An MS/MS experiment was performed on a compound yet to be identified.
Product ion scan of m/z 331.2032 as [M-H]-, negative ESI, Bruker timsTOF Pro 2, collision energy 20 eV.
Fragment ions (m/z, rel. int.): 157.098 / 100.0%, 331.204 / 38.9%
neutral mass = 332.2100
formula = C19H28N2O3
groups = carboxylic acid; amide; secondary amine; benzene ring; pyrrolidine
smiles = CCCCc1ccc(CC(=O)N2CCC(C)(NCC(=O)O)C2)cc1
